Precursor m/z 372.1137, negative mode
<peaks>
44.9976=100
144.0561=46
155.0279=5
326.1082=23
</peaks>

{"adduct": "[M+HCOO]-", "formula": "C16H17N5OS", "smiles": "O=C(NCCn1cc(-c2ccncc2)cn1)NCc1cccs1", "instrument": "Orbitrap ID-X", "collision_energy": "NCE 20"}
